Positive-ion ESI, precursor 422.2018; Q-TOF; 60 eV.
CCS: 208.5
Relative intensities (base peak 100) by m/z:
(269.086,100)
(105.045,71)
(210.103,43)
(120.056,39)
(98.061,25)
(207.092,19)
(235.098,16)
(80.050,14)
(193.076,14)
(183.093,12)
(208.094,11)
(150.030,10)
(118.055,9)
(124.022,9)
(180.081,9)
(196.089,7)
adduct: [M+H]+
neutral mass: 421.1936
precursor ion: C23H28N5OS+
fragments: 269.086 C14H13N4S+; 235.098 C14H11N4+; 124.022 C6H6NS+; 98.061 C5H8NO+; 80.050 C5H6N+
formula: C23H27N5OS
rdbe: 13
groups: amide, thioether, benzene ring, pyridine, pyrrolidine
smiles: Cc1ccccc1-n1c(SC(C(=O)N2CCCC2)C(C)C)nnc1-c1ccncc1
